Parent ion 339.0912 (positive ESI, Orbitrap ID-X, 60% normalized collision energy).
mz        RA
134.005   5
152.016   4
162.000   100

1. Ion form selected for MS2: [M+H]+
2. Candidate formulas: C17H14N4O2S (+0.5 ppm), C9H22Cl2FN4O2P (-0.7 ppm), C12H18O11 (-2.9 ppm), C12H15ClN8S (+3.1 ppm), C12H14F4N4OS (+4.4 ppm); 48 CHNOPSFCl formulas within 5 ppm
3. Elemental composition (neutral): C17H14N4O2S
4. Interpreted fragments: 162.000 C8H4NOS+, 134.005 C7H4NS+
5. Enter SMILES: O=C(NCC(c1ccco1)n1cccn1)c1ccc2ncsc2c1
